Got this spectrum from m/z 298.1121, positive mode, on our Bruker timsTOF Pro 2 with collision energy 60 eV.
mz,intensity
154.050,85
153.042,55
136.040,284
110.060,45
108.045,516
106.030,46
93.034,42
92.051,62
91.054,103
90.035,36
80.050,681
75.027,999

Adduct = [M+H]+
Neutral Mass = 297.1035
Formula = C14H19NO4S
Groups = carboxylic acid, amide, thioether, benzene ring
Smiles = C(=O)(O)c1ccc(OC(C)C)c(NC(=O)C(C)SC)c1
